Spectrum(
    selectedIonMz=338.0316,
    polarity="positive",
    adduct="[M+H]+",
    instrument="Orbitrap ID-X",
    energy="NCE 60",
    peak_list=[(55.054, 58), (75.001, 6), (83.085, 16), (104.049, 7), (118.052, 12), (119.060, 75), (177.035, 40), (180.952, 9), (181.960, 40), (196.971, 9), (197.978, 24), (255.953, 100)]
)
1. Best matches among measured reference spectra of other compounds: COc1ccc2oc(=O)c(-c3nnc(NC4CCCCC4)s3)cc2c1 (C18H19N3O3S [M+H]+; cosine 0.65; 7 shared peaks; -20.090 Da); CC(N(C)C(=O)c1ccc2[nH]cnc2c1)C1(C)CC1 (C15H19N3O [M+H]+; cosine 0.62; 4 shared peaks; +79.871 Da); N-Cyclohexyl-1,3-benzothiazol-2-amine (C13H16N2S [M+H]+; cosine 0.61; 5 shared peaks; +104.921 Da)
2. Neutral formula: C14H16BrN3S
3. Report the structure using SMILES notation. S=c1[nH]nc(-c2ccccc2Br)n1C1CCCCC1
4. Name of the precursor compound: 5-(2-bromophenyl)-4-cyclohexyl-4H-1,2,4-triazole-3-thiol
